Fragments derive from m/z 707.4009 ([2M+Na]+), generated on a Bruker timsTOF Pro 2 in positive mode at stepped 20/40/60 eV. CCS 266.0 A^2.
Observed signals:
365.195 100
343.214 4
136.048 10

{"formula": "C19H26N4O2", "fragments": "365.195 C19H26N4NaO2+; 136.048 C4H7N3NaO+", "smiles": "CC(NC(=O)NC1CC(c2ccccc2)C1)c1nc(C(C)(C)C)no1"}
